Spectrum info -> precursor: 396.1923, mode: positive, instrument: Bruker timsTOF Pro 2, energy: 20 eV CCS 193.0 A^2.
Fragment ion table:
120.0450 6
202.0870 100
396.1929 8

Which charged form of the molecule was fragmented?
[M+H]+
Based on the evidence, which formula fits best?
C22H25N3O4
Q: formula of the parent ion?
C22H26N3O4+
Output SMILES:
CC1CC1C(=O)Nc1ccc(C(=O)NC2CCN(C(=O)c3ccco3)CC2)cc1
